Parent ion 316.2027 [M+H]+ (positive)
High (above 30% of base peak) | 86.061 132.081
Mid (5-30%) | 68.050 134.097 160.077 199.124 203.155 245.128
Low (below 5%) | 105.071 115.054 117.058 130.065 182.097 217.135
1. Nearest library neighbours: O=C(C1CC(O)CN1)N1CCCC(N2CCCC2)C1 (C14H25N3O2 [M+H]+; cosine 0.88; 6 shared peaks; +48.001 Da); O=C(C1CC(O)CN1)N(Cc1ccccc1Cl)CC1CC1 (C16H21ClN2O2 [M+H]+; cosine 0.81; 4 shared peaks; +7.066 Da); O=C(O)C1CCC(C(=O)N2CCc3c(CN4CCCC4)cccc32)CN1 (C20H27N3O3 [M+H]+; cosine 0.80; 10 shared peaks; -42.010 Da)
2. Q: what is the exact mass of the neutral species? 315.1947
3. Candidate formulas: C10H27ClFN7O (+1.5 ppm), C18H25N3O2 (+2.4 ppm), C15H29ClF3N (+4.3 ppm), C15H29N3O2S (-8.3 ppm); 18 CHNOPSFCl formulas within 10 ppm
4. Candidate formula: C18H25N3O2
5. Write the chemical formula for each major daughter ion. 245.128 C14H17N2O2+; 203.155 C13H19N2+; 199.124 C13H15N2+; 160.077 C10H10NO+; 134.097 C9H12N+; 132.081 C9H10N+; 86.061 C4H8NO+; 68.050 C4H6N+
6. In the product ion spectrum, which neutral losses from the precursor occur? C4H9N (pyrrolidine) to 245.128
7. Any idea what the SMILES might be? O=C(C1CC(O)CN1)N1CCc2c(CN3CCCC3)cccc21
8. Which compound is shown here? (3S,5R)-5-{4-[(pyrrolidin-1-yl)methyl]-2,3-dihydro-1H-indole-1-carbonyl}pyrrolidin-3-ol
9. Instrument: Bruker timsTOF Pro 2
10. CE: 40 eV
11. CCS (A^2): 183.9
